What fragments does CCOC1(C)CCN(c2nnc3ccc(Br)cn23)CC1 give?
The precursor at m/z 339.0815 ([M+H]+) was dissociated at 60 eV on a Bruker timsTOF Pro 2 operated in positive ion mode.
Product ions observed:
intense [>30%]: 92.0372 / 143.9448. moderate [5-30%]: 170.9557 / 161.0831 / 119.0483 / 147.0671 / 134.0629 / 224.9774 / 120.0560.
CCS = 173.4
